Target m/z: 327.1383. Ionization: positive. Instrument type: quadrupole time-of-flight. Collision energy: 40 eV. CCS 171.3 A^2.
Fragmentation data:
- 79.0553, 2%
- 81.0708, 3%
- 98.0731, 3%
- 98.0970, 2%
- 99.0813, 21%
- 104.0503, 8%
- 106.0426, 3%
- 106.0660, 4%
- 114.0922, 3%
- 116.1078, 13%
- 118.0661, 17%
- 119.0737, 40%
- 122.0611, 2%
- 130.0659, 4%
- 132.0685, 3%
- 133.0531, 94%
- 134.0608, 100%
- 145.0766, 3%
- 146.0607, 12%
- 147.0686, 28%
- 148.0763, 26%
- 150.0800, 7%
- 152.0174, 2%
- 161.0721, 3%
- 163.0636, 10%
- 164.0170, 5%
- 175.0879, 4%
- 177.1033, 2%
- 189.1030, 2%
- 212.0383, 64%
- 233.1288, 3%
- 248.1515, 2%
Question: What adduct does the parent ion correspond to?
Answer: [M+H]+
Question: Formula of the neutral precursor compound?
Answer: C15H22N2O4S
Question: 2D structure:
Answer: Cc1ccc(NS(C)(=O)=O)c(C(=O)NC(C)C2CCCO2)c1
